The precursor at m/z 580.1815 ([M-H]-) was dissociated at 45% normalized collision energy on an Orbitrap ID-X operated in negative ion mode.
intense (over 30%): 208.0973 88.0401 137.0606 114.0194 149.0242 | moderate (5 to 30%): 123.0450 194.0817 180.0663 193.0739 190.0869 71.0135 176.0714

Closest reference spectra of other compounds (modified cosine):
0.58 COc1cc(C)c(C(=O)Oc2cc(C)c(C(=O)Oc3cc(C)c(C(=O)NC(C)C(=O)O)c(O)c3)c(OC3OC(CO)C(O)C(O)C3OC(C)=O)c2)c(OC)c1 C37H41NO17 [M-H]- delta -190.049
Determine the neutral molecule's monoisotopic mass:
581.1897
Candidate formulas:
C30H31NO11 (-1.6 ppm), C25H35Cl2F6NO3 (-1.8 ppm), C19H36ClF4NO12 (+4.4 ppm); 301 CHNOPSFCl formulas within 5 ppm
Deduce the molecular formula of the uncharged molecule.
C30H31NO11
Annotate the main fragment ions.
208.0973 C11H14NO3-; 194.0817 C10H12NO3-; 180.0663 C9H10NO3-; 149.0242 C8H5O3-; 137.0606 C8H9O2-; 123.0450 C7H7O2-; 114.0194 C4H4NO3-; 88.0401 C3H6NO2-
Putative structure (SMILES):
COc1cc(C)c(C(=O)Oc2cc(C)c(C(=O)Oc3cc(C)c(C(=O)NC(C)C(=O)O)c(O)c3)c(OC)c2)c(OC)c1
Name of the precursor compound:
Amidepsine E
